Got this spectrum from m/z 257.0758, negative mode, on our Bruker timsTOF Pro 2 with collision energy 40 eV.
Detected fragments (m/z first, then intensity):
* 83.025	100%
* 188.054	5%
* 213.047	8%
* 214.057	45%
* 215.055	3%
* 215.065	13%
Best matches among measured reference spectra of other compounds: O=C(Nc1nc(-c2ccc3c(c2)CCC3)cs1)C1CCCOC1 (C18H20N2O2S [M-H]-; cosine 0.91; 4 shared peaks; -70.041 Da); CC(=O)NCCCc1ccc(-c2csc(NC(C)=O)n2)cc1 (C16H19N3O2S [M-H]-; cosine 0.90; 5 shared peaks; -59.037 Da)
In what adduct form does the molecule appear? [M-H]-
What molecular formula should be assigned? C14H14N2OS
Give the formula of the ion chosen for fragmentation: C14H13N2OS-
Product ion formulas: 215.065 C12H11N2S-; 214.057 C12H10N2S-; 213.047 C12H9N2S-
What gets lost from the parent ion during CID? C2H2O (ketene) to 215.065
Structural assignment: CC(=O)Nc1nc(-c2ccc3c(c2)CCC3)cs1
